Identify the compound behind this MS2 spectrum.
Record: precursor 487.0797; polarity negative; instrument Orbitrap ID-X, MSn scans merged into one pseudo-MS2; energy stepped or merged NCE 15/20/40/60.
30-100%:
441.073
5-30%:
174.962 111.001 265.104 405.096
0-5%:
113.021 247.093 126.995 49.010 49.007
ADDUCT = [M+HCOO]-
FORMULA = C21H21ClF2O4S
SMILES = c1(F)ccc(F)c(C2(S(=O)(=O)c3ccc(Cl)cc3)CCC(CCC(=O)O)CC2)c1
